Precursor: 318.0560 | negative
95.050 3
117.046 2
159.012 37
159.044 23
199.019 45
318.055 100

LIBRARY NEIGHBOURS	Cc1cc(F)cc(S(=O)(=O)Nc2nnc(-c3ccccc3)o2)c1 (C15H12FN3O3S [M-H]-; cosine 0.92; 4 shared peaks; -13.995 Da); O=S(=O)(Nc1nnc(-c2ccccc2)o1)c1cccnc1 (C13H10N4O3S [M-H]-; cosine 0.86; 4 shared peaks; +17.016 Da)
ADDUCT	[M-H]-
FORMULA	C14H13N3O4S
SMILES	Cc1cc(S(=O)(=O)Nc2nnc(-c3ccccc3)o2)c(C)o1
NAME	2,5-dimethyl-N-(5-phenyl-1,3,4-oxadiazol-2-yl)furan-3-sulfonamide
INSTRUMENT	Bruker timsTOF Pro 2
COLLISION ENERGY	20 eV
CCS	174.7
